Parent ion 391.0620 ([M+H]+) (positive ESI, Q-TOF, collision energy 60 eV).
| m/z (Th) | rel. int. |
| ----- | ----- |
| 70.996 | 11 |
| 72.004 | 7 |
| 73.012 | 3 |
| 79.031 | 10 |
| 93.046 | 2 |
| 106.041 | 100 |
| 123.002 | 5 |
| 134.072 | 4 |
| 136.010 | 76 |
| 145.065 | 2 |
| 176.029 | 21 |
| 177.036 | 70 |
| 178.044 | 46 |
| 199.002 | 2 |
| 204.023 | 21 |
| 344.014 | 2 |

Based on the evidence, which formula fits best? C17H15ClN4O3S. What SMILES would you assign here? c1(OC)cc(OC)c(NC(=O)c2sc(-c3ncccn3)nc2C)cc1Cl.
